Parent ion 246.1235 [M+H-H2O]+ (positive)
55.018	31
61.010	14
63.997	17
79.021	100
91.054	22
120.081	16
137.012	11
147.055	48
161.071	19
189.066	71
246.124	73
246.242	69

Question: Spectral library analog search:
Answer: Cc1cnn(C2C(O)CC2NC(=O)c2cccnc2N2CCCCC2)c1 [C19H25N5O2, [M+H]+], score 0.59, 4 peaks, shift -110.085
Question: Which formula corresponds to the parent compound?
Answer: C13H17N3O3
Question: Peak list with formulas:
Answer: 189.066 C10H9N2O2+, 147.055 C8H7N2O+, 55.018 C3H3O+
Question: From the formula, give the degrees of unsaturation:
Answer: 7
Question: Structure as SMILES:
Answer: OC(=O)C1CCC(=O)N(C2CC2)C1c1ccnn1C
Question: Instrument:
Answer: Orbitrap ID-X
Question: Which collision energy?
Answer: merged NCE 20/30/60
